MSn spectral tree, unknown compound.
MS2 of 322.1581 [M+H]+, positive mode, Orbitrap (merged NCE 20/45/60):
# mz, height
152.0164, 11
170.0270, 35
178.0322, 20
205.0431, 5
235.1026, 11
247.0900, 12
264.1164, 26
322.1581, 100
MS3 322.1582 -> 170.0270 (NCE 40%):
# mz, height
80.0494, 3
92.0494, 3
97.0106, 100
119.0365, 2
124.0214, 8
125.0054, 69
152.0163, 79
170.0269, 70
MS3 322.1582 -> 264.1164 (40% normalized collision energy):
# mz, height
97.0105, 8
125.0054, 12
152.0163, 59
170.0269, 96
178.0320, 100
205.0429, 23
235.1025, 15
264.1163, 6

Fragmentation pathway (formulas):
C16H24N3O2S+ -(C3H6O)-> C13H18N3OS+
Which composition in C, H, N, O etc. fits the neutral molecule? C16H23N3O2S. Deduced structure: CCCCCc1nc2sc3c(c2c(=O)n1N)CC(C)(C)OC3.
